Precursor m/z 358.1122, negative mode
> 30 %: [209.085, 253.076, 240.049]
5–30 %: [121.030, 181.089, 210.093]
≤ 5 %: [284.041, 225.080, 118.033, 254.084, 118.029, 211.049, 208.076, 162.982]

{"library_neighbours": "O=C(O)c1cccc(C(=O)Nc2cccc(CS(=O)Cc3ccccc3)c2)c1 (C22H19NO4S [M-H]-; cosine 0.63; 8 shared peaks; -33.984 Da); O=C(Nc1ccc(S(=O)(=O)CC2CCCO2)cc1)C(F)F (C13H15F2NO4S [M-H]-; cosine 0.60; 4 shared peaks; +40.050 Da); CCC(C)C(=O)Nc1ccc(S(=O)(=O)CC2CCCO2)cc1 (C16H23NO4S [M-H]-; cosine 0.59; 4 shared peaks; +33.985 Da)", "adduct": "[M-H]-", "candidate_formulas": "C19H21NO4S (+1.0 ppm), C18H19FN3O2P (-1.2 ppm), C9H23Cl2N9S (+5.7 ppm), C18H24Cl2FNO (-6.7 ppm); 84 CHNOPSFCl formulas within 10 ppm", "formula": "C19H21NO4S", "fragments": "253.076 C15H11NO3-, 240.049 C14H10NOS-, 121.030 C7H5O2-", "rdbe": "10", "groups": "carboxylic acid, amide, benzene ring", "smiles": "C(=O)(O)c1ccc(C(=O)Nc2cccc(CS(=O)C(C)(C)C)c2)cc1", "instrument": "Bruker timsTOF Pro 2", "collision_energy": "40 eV", "ccs": "194.2"}
